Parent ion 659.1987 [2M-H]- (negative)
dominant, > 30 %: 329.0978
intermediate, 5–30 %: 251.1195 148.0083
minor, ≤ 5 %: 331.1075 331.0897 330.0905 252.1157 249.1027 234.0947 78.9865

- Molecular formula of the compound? C17H18N2O3S
- Precursor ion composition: C34H35N4O6S2-
- Exercise: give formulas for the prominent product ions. 251.1195 C16H15N2O-; 148.0083 C4H6NO3S-
- Hydrogen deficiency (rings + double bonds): 10
- In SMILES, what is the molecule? N(C(=O)C(C)NS(C)(=O)=O)c1ccc2c(c1)Cc1ccccc1-2
- Instrument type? Bruker timsTOF Pro 2
- Energy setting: 40 eV
- CCS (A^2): 242.5
